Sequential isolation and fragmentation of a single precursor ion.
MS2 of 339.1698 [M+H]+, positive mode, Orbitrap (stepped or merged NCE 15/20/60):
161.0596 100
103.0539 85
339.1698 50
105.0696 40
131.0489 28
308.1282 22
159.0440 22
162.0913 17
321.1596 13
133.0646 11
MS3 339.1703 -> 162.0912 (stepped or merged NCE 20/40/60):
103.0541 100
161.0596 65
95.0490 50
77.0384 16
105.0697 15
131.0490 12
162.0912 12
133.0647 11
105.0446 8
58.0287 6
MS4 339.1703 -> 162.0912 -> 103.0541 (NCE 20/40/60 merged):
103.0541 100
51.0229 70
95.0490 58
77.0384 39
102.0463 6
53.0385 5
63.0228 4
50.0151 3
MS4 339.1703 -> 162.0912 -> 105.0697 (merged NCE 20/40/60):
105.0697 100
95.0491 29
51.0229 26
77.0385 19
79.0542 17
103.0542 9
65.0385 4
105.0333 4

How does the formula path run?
C20H23N2O3+ -(C10H11NO2)-> C10H12NO+ -(C2H5NO)-> C8H7+
C20H23N2O3+ -(C10H11NO2)-> C10H12NO+ -(C2H3NO)-> C8H9+
Molecular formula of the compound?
C20H22N2O3
Resolved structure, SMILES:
CNC(=O)c1cccc(CCNC(=O)c2cccc3c2CCOC3)c1
